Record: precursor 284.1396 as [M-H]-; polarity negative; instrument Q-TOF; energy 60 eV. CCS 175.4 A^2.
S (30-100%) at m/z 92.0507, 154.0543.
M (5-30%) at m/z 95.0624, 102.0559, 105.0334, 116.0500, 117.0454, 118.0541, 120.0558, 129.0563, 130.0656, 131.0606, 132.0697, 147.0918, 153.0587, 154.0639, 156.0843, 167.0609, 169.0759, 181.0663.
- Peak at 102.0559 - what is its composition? C4H8NO2-
- Neutral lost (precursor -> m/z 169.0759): C5H9NO2
- Which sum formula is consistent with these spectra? C16H19N3O2
- Which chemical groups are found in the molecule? carboxylic acid; tertiary amine; benzene ring; pyrazole
- Resolved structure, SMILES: c1ccccc1-n1ncc2c1CCN(C(CC)C(=O)O)C2
- What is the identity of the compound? 2-{1-phenyl-1H,4H,5H,6H,7H-pyrazolo[4,3-c]pyridin-5-yl}butanoic acid
